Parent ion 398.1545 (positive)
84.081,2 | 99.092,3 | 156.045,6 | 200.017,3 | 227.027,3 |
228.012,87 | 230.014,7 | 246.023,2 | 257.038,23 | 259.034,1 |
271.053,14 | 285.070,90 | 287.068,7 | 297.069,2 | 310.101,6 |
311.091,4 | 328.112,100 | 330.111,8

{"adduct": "[M+H]+", "candidate_formulas": "C21H23N3O3S (+3.0 ppm), C16H30Cl2N3O2P (+4.9 ppm), C22H16FN7 (+5.3 ppm); 119 CHNOPSFCl formulas within 10 ppm", "formula": "C21H23N3O3S", "precursor_ion": "C21H24N3O3S+", "fragments": "328.112 C17H18N3O2S+; 285.070 C15H13N2O2S+; 271.053 C14H11N2O2S+; 257.038 C13H9N2O2S+; 228.012 C12H6NO2S+", "smiles": "CC(C)C(=O)N1CCCN(C(=O)c2csc(-c3cc4ccccc4o3)n2)CC1", "instrument": "Bruker timsTOF Pro 2", "collision_energy": "40 eV", "ccs": "192.4"}
